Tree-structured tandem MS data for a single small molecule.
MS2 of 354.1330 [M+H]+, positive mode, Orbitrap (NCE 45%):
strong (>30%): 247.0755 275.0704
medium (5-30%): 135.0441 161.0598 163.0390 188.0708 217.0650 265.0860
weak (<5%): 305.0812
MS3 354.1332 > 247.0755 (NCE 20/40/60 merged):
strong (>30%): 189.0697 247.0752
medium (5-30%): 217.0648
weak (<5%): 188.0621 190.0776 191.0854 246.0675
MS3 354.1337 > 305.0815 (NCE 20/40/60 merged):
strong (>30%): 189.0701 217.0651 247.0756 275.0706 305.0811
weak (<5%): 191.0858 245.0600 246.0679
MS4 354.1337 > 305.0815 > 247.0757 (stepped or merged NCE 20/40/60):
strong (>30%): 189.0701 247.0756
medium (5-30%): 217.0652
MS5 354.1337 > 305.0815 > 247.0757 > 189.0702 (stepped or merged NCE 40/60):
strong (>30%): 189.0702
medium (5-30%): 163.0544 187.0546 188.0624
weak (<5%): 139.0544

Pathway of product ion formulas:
C20H20NO5+ -(C3H9NO3)-> C17H11O2+
C20H20NO5+ -(CH7NO)-> C19H13O4+ -(C2H2O2)-> C17H11O2+ -(C2H2O2)-> C15H9+
FORMULA: C20H19NO5
CLASS: Benzophenanthridine alkaloids / Hexahydrobenzophenanthridine alkaloids
NP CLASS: Alkaloids > Tyrosine alkaloids > Isoquinoline alkaloids
NAME: Chelidonine
SMILES: N1(C)Cc2c(ccc3c2OCO3)C2C(O)Cc3cc4c(cc3C21)OCO4
